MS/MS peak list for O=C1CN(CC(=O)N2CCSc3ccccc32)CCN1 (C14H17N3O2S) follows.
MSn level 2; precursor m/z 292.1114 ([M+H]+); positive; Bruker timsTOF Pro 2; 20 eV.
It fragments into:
abundant: 113.072 [C5H9N2O+]; 264.117 [C13H18N3OS+]. less abundant: 85.077 [C4H9N2+]; 164.054 [C9H10NS+]; 292.113 [C14H18N3O2S+]. low abundance: 190.033 [C10H8NOS+]; 221.075 [C11H13N2OS+].
CCS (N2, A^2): 169.0
